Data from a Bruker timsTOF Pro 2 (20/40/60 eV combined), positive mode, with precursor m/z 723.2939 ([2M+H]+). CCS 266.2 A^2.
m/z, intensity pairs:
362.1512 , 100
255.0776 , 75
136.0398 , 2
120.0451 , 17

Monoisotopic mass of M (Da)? 361.1426
Interpreted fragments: 362.1512 C21H20N3O3+, 255.0776 C14H11N2O3+, 120.0451 C7H6NO+
State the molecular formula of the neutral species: C21H19N3O3
Note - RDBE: 14
Functional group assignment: amide; benzene ring; pyridine
Compound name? N-[4-(benzylcarbamoyl)phenyl]-4-methyl-6-oxo-1,6-dihydropyridine-3-carboxamide
2D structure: Cc1cc(=O)[nH]cc1C(=O)Nc1ccc(C(=O)NCc2ccccc2)cc1
